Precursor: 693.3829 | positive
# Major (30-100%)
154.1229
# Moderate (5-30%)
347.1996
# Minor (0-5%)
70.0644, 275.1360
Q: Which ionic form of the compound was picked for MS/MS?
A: [2M+H]+
Q: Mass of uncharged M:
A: 346.1893
Q: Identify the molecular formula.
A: C19H26N2O4
Q: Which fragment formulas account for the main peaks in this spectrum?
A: 154.1229 C9H16NO+
Q: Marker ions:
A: 70.0644 = pyrrolinium (proline/pyrrolidine immonium)
Q: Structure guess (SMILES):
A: CCOC(=O)c1cccc(NC(=O)C2CCCN2C2CCOCC2)c1
Q: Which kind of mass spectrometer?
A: Bruker timsTOF Pro 2
Q: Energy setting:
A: 60 eV
Q: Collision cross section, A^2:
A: 269.4
